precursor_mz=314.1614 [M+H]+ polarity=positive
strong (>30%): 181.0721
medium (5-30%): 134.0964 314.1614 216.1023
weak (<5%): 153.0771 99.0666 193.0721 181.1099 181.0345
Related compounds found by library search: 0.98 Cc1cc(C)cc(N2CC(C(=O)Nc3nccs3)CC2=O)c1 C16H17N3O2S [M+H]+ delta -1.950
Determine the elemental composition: C16H19N5O2
Determine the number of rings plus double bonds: 10
SMILES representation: CCc1ccccc1N1CC(C(=O)Nc2n[nH]c(C)n2)CC1=O
MS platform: Orbitrap ID-X
Energy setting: NCE 15
